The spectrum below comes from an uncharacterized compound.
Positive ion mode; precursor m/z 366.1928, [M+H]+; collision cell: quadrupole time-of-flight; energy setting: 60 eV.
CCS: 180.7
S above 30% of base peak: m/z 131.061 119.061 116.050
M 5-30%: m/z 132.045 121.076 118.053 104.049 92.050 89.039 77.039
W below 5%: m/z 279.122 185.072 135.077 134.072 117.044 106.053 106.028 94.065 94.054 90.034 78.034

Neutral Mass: 365.1852
Precursor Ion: C20H24N5O2+
Fragments: 131.061 C8H7N2+, 119.061 C7H7N2+, 116.050 C8H6N+
Diagnostic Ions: 77.039 = phenyl
Formula: C20H23N5O2
Rdbe: 12
Groups: tertiary amine, benzene ring, morpholine, pyrazole
Smiles: n1c(-c2cccc(CN3CCOCC3)c2)noc1C1CCc2cn[nH]c2C1
